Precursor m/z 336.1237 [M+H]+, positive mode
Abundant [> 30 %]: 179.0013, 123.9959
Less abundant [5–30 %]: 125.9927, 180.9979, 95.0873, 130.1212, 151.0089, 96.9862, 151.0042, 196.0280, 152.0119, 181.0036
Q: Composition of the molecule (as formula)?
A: C15H18ClN5O2
Q: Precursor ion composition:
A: C15H19ClN5O2+
Q: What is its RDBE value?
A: 9
Q: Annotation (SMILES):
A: CC1(C)CCC(CNC(=O)c2ccc(-n3cnnn3)cc2Cl)O1
Q: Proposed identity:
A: 2-chloro-N-[(5,5-dimethyloxolan-2-yl)methyl]-4-(1H-1,2,3,4-tetrazol-1-yl)benzamide
Q: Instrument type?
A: Bruker timsTOF Pro 2
Q: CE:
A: stepped 20/40/60 eV
Q: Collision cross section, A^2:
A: 181.7
